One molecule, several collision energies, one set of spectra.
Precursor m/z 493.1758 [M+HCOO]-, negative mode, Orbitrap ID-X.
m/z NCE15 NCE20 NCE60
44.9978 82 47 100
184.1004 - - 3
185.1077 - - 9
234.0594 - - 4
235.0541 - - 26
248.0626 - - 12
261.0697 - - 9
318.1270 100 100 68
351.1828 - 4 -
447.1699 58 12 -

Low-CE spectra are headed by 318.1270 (C16H20N3O2S-); high-CE spectra are headed by 44.9978 (CHO2-).
Question: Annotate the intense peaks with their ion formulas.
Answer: 447.1699 C21H27N4O5S-; 318.1270 C16H20N3O2S-; 248.0626 C12H12N2O2S-; 235.0541 C11H11N2O2S-; 44.9978 CHO2-
Question: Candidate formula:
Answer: C21H28N4O5S
Question: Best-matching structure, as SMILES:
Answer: COC(=O)C(C)NC(=O)N1CCCN(C2=NS(=O)(=O)C(c3ccc(C)cc3)=C2C)CC1
Question: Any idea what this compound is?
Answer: METHYL N-({4-[4-METHYL-5-(4-METHYLPHENYL)-1,1-DIOXIDO-3-ISOTHIAZOLYL]-1,4-DIAZEPAN-1-YL}CARBONYL)ALANINATE
